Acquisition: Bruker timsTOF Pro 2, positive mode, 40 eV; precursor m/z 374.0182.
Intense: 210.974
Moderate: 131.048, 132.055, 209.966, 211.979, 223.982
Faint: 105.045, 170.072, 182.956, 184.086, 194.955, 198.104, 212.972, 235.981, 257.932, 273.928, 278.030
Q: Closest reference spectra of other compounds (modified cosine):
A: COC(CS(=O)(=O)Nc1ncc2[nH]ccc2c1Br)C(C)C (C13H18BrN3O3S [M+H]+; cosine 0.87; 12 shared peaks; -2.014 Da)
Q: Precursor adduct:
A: [M+H]+
Q: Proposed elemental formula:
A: C13H16BrN3O3S
Q: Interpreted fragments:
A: 209.966 C7H5BrN3+
Q: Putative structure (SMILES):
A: COC(CS(=O)(=O)Nc1ncc2[nH]ccc2c1Br)C1CC1
Q: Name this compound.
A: N-{4-bromo-1H-pyrrolo[2,3-c]pyridin-5-yl}-2-cyclopropyl-2-methoxyethane-1-sulfonamide
